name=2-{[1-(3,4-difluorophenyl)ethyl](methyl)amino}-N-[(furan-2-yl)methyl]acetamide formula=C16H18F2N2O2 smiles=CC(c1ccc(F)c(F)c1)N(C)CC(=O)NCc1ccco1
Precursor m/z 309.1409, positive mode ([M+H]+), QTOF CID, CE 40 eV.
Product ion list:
| Product m/z | rel_int |
| ---: | ---: |
| 141.0518 | 999 |
| 129.0456 | 22 |
| 121.0456 | 165 |
| 115.0360 | 32 |
| 101.0394 | 155 |
| 91.0549 | 49 |
| 81.0339 | 504 |
